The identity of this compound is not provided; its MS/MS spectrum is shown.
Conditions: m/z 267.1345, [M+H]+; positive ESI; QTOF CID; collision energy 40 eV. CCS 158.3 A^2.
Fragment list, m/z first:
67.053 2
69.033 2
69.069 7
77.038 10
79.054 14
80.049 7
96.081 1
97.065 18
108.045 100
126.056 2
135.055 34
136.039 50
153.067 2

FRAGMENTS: 136.039 C7H6NO2+; 135.055 C7H7N2O+; 108.045 C6H6NO+; 97.065 C6H9O+; 80.049 C5H6N+; 79.054 C6H7+; 77.038 C6H5+; 69.069 C5H9+
FORMULA: C13H18N2O4
SMILES: Cc1cnc(C(=O)NC2(CCO)CCOC2)c(O)c1
